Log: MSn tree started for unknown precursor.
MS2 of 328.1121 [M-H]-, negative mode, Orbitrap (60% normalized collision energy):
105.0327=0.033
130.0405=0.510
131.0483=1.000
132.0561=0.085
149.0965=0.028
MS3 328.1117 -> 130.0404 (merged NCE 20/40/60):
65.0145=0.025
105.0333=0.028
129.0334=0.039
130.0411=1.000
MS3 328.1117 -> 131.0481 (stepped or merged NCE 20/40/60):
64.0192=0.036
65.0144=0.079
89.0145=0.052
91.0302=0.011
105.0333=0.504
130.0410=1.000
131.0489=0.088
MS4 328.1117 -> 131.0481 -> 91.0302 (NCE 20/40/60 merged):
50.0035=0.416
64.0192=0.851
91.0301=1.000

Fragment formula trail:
C17H18N3O2S- -(C10H14O2S)-> C7H4N3-
C17H18N3O2S- -(C10H13O2S)-> C7H5N3- -(C2H2N)-> C5H3N2-
Q: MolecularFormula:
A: C17H19N3O2S
Q: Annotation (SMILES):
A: Cc1cc(C)c(C)c(S(=O)(=O)Nc2ccn3nccc3c2)c1C
